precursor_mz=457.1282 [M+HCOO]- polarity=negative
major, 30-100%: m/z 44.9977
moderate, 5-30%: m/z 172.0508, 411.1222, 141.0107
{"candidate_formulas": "C12H22F5N4O4P (+0.3 ppm), C21H21ClN4O3 (-0.5 ppm), C15H26Cl2N4O5 (+4.8 ppm); 103 CHNOPSFCl formulas within 5 ppm", "formula": "C21H21ClN4O3", "neutral_losses": "CH2O2 (formic acid from the adduct) to 411.1222", "smiles": "Cc1cc(OCC(=O)NCCCn2nc(-c3ccncc3)ccc2=O)ccc1Cl", "instrument": "Orbitrap ID-X", "collision_energy": "stepped or merged NCE 15/20/60"}
